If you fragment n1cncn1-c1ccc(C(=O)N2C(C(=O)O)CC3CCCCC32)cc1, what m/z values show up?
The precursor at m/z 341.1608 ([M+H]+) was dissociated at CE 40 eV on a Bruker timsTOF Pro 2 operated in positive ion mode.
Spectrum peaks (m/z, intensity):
S (over 30%): m/z 145.0403,172.0515 [C9H6N3O+],297.1717 [C17H21N4O+]
M (5 to 30%): m/z 118.0293 [C7H4NO+],124.1126 [C8H14N+],190.0619,313.1661 [C17H21N4O2+],341.1611 [C18H21N4O3+]
Ion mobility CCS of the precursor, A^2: 193.2
